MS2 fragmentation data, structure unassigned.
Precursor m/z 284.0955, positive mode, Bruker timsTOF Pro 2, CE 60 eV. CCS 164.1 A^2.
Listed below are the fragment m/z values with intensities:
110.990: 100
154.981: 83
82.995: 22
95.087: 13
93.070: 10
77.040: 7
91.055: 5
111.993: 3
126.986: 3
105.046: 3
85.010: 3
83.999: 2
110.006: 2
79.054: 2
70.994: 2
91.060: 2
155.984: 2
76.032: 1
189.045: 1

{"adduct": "[M+H]+", "neutral_mass": "283.0878", "precursor_ion": "C13H18NO4S+", "fragments": "154.981 C6H3O3S+; 110.990 C5H3OS+; 95.087 C7H11+; 93.070 C7H9+; 82.995 C4H3S+", "formula": "C13H17NO4S", "smiles": "CCC1CC(NC(=O)c2ccc(C(=O)O)s2)CCO1", "name": "5-[(2-ethyloxan-4-yl)carbamoyl]thiophene-2-carboxylic acid"}
